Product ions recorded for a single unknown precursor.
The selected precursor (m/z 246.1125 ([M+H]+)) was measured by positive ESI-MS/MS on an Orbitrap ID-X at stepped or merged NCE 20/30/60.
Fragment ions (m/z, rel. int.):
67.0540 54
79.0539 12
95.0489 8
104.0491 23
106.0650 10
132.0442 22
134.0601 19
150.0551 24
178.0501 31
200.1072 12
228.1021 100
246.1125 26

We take [M+H]+, so the intact neutral weighs 246.1125 - 1.0073 = 245.1052 Da.
Formula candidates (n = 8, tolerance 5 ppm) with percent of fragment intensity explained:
C14H15NO3 +0.1 ppm, 100%
C7H15N7OS -2.7 ppm, 83%
C11H16FNO4 -4.5 ppm, 58%
The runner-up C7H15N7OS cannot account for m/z 132.0442, which C14H15NO3 explains as C8H6NO+.
The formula C14H15NO3 best accounts for the observed fragments, at +0.1 ppm and RDBE 8.
Major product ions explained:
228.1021 C14H14NO2+, loss of water (H2O)
178.0501 C9H8NO3+, loss of C5H8
150.0551 C8H8NO2+, loss of C6H8O
104.0491 C7H6N+, loss of C7H10O3
67.0540 C5H7+, loss of C9H9NO3
These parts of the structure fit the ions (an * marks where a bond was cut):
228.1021 *C(=O)c1cc(NC(=O)C2CC=CC2)ccc1C
178.0501 *C(=O)Nc1ccc(C)c(C(=O)O)c1
150.0551 *Nc1ccc(C)c(C(=O)O)c1
104.0491 *Nc1ccc(C)c(*)c1
Verdict: Cc1ccc(NC(=O)C2CC=CC2)cc1C(=O)O (formula C14H15NO3).
